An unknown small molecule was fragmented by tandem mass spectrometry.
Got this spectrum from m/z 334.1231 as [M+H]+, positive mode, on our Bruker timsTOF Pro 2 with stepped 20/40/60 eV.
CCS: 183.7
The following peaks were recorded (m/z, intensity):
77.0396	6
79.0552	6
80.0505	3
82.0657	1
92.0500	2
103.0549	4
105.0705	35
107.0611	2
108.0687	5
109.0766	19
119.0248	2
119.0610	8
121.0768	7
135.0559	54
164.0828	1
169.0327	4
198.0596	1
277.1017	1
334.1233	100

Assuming [M+H]+, subtracting the adduct gives 334.1231 - 1.0073 = 333.1158 Da for the neutral.
Formula: C16H19N3O3S, +3.3 ppm, RDBE 9 (one of 67 candidates at 10 ppm).
Interpreting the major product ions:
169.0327 C8H9O2S+, loss of C8H11N3O
135.0559 C7H7N2O+, loss of C9H13NO2S
121.0768 C7H9N2+, loss of C9H11NO3S
119.0610 C7H7N2+, loss of C9H13NO3S
109.0766 C6H9N2+, loss of C10H11NO3S
108.0687 C6H8N2+, loss of C10H12NO3S
105.0705 C8H9+, loss of C8H11N3O3S
103.0549 C8H7+, loss of C8H13N3O3S
77.0396 C6H5+, loss of C10H15N3O3S; phenyl
Annotation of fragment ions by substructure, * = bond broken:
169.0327 *S(=O)(=O)c1cc(C)ccc1C
135.0559 *C(=O)Nc1ccc(C)nc1
109.0766 *Nc1ccc(C)nc1
108.0687 *Nc1ccc(C)nc1
Hence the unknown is Cc1ccc(C)c(S(=O)(=O)NCC(=O)Nc2ccc(C)nc2)c1, corresponding to C16H19N3O3S.
